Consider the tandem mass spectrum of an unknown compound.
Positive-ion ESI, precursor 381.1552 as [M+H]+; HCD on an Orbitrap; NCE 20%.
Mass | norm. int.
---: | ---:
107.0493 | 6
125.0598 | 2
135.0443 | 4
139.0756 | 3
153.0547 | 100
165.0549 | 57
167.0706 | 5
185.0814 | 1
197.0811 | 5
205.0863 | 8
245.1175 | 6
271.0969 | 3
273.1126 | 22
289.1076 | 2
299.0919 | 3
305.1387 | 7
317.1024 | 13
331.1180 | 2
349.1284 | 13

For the [M+H]+ case the neutral comes to 381.1552 - 1.0073 = 380.1479 Da.
The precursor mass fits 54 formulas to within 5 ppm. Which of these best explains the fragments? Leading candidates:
C12H24N6O6S +0.3 ppm, 88%
C14H21N8O3P +1.3 ppm, 87%
C20H20N4O4 -1.4 ppm, 85%
C19H24O8 +2.1 ppm, 92%
C13H26ClN6O3P -3.5 ppm, 86%
The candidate C19H24O8 wins on explained fragment intensity; error +2.1 ppm, RDBE 8.
The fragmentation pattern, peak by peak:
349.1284 C18H21O7+, loss of methanol (CH4O)
317.1024 C17H17O6+, loss of C2H8O2
273.1126 C16H17O4+, loss of C3H8O4
165.0549 C9H9O3+, loss of C10H16O5
153.0547 C8H9O3+, loss of C11H16O5
Fragment-to-structure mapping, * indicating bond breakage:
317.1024 *C(=O)c1c(C)cc(OC2=C(C)C(=O)C(O)C(*)(C)C2O)c(C)c1O
153.0547 *C1=C(C)C(=O)C(O)C(*)(C)C1O
Compound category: Benzoic acids and derivatives
Confirmed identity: methyl 4-(4,6-dihydroxy-5-methoxy-2,5-dimethyl-3-oxocyclohexen-1-yl)oxy-2-hydroxy-3,6-dimethylbenzoate, C19H24O8, COC1(C)C(O)C(=O)C(C)=C(Oc2cc(C)c(C(=O)OC)c(O)c2C)C1O
